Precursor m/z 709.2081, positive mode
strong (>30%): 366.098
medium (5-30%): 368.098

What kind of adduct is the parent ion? [2M+Na]+. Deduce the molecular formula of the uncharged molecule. C15H21NO6S. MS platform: Bruker timsTOF Pro 2. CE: 20/40/60 eV combined. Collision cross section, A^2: 262.8.
